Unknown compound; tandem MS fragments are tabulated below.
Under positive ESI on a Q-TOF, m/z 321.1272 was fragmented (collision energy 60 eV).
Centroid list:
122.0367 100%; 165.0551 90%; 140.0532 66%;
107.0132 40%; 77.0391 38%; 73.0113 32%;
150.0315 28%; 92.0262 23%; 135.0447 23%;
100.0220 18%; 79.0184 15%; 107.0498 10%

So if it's [M+H]+, the molecule itself is 321.1272 - 1.0073 = 320.1199 Da.
Within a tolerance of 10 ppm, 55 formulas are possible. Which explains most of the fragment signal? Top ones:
C16H20N2O3S +1.4 ppm, 93%
C13H21FN2O4S -2.1 ppm, 93%
C18H21ClO3 +6.3 ppm, 76%
C17H21O4P +6.8 ppm, 76%
Fragment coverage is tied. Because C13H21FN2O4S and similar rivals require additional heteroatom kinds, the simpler C16H20N2O3S is chosen (+1.4 ppm; RDBE 8).
Main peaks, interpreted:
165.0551 C9H9O3+, loss of C7H12N2S
150.0315 C8H6O3+, loss of C8H15N2S
140.0532 C7H10NS+, loss of C9H11NO3
122.0367 C7H6O2+, loss of C9H15N2OS
77.0391 C6H5+, loss of C10H16N2O3S; phenyl
Give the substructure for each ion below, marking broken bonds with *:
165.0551 *C(=O)c1ccc(OC)cc1OC
140.0532 *C(C)(C)c1ncc(C)s1
Record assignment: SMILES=c1(C)cnc(C(C)(C)NC(=O)c2ccc(OC)cc2OC)s1; formula=C16H20N2O3S
